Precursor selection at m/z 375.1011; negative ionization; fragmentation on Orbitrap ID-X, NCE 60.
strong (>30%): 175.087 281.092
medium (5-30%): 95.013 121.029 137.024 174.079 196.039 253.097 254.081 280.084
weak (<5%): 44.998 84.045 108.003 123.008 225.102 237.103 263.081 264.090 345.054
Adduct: [M-H]-
Formula: C18H20N2O5S
Smiles: C1CC(=O)N(c2cccc(NS(=O)(=O)c3cc(OC)ccc3OC)c2)C1
